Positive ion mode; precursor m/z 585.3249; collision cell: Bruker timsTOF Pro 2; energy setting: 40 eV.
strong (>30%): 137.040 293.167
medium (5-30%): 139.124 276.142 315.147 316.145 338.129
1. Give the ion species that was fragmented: [2M+H]+
2. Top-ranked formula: C16H21FN2O2
3. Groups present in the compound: amide; benzene ring; aryl fluoride
4. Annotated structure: Cc1ccc(C(=O)N2CCCC(CC(N)=O)CC2)cc1F
